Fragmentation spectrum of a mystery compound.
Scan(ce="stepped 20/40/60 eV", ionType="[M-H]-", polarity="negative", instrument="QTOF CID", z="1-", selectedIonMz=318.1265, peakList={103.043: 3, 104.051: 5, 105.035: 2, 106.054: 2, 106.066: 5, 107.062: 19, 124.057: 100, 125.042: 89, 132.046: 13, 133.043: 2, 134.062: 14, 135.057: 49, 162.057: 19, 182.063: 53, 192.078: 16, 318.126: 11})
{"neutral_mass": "319.1332", "precursor_ion": "C16H17FN3O3-", "fragments": "182.063 C9H9FNO2-; 125.042 C7H6FO-; 124.057 C7H7FN-", "formula": "C16H18FN3O3", "rdbe": "9", "groups": "amide; benzene ring; imidazole; aryl fluoride", "smiles": "C1CC(NC(=O)COc2cc(C)ccc2F)(c2ncc[nH]2)CO1"}
